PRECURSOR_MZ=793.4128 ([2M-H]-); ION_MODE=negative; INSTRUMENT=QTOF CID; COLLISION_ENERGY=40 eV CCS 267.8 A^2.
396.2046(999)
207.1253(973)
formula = C21H27N5O3
groups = urea; benzene ring; pyrrolidine
smiles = Cn1c(C2C(C3CC3)CCN2C(=O)NCc2cccc3c2CCOC3)n[nH]c1=O
